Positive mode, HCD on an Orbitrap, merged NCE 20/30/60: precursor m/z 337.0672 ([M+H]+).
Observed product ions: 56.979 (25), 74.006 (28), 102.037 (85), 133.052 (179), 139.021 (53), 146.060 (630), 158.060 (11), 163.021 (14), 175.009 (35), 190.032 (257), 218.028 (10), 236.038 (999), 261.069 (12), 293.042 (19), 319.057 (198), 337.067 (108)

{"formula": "C15H16N2O3S2", "groups": "amide; methoxy; benzene ring; thiazole", "smiles": "COc1ccc(-c2nc(C(=O)N3CC[S+]([O-])CC3)cs2)cc1"}
